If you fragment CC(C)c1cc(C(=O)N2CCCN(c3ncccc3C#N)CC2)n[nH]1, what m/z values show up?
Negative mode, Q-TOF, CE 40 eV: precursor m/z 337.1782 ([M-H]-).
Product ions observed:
{"peak_mz": [118.041,109.077,201.115,178.099,144.056,66.035,201.078,117.048],
 "I": [100,58,49,36,16,10,5,2]}
Ion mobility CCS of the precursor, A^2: 187.0
